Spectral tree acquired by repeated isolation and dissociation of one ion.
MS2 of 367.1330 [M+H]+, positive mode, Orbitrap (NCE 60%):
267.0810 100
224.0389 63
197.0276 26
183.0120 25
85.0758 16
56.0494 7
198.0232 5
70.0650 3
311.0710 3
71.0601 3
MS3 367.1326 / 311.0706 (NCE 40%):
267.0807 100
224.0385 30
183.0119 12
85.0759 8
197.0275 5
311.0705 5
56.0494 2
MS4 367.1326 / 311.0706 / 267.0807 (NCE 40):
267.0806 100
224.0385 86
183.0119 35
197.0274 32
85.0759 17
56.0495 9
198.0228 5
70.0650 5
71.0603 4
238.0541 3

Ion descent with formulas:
C17H21ClFN4O2+, minus C4H8 gives C13H13ClFN4O2+, minus CO2 gives C12H13ClFN4+
What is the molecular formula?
C17H20ClFN4O2
Enter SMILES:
CC(C)(C)OC(=O)N1CCN(c2ncnc3c(F)cc(Cl)cc23)CC1
